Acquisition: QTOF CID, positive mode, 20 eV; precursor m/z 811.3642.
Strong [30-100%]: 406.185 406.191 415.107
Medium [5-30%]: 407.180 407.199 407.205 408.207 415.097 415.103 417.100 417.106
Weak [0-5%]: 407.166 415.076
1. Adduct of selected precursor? [2M+H]+
2. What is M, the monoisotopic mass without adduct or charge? 405.1801
3. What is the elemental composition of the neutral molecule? C22H23N5O3
4. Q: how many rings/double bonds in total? 14
